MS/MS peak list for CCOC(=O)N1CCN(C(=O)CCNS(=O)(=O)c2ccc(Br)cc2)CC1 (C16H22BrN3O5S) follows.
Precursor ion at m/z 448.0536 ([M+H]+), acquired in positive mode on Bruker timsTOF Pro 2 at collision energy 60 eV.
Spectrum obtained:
70.065 8 | 85.075 7 | 87.092 32 | 96.003 8 | 113.071 45 | 154.950 100 | 176.920 7 | 182.957 7 | 184.953 10 | 202.918 10 | 218.912 36
Ion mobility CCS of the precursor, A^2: 195.7
